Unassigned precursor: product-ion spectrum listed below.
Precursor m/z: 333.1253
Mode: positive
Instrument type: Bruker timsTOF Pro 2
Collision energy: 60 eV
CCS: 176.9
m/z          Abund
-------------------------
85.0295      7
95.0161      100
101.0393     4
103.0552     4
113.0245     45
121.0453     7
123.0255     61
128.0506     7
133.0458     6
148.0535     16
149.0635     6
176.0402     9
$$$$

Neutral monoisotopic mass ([M+H]+): 333.1253 - 1.0073 = 332.1180 Da
Of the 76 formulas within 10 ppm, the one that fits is C17H17FN2O4 (+2.4 ppm, RDBE 10).
Diagnostic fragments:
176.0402 C9H5FN2O+, loss of C8H13O3
149.0635 C9H8FN+, loss of C8H10NO4
85.0295 C4H5O2+, loss of C13H13FN2O2
Matched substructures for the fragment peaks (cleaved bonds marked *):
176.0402 *Nc1noc(-c2ccccc2F)c1*
85.0295 *OC(=O)C1(*)CC1
The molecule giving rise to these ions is CCOC(=O)C1(C(=O)Nc2noc(-c3ccccc3F)c2C)CC1 (C17H17FN2O4).
